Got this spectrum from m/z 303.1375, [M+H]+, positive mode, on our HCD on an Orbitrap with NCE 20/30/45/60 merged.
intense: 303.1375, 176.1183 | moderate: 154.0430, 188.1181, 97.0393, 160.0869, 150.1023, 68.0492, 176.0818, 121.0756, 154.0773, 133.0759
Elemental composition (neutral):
C14H18N6S
Structure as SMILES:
Cc1cc(NC2CN(c3nnc(C)s3)C2)nc(C2CC2)n1
